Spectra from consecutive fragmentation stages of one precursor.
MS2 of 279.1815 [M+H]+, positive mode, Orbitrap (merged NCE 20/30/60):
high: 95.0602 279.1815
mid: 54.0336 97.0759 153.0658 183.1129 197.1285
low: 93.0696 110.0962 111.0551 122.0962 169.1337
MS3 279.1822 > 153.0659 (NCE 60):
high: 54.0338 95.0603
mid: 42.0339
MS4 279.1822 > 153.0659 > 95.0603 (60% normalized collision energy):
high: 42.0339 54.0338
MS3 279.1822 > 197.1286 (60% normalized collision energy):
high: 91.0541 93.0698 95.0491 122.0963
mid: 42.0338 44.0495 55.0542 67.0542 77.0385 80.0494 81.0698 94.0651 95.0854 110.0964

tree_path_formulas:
C14H23N4O2+ -(C7H14N2)-> C7H9N2O2+ -(C2H2O2)-> C5H7N2+
C14H23N4O2+ -(C4H6N2)-> C10H17N2O2+
FORMULA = C14H22N4O2
SMILES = C1CNC2CCCC12NC(=O)COCc1nccn1C
NAME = 2-[(1-methyl-1H-imidazol-2-yl)methoxy]-N-{octahydrocyclopenta[b]pyrrol-3a-yl}acetamide
